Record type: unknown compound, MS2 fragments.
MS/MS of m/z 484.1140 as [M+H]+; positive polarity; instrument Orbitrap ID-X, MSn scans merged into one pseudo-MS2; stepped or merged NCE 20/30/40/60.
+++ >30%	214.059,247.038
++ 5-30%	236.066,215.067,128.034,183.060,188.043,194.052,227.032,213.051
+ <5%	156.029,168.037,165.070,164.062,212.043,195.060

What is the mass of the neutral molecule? 483.1064. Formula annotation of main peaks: 247.038 C14H9F2S+; 227.032 C14H8FS+; 215.067 C14H9F2+; 214.059 C14H8F2+; 213.051 C14H7F2+; 212.043 C14H6F2+; 183.060 C13H8F+. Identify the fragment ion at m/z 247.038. C14H9F2S+. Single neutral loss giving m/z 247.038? C10H11N3O4. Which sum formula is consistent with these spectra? C24H19F2N3O4S. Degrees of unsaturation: 16. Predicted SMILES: O=C1c2c(O)c(=O)ccn2N(C2c3ccccc3SCc3c2ccc(F)c3F)C2COCCN12. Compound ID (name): Baloxavir.
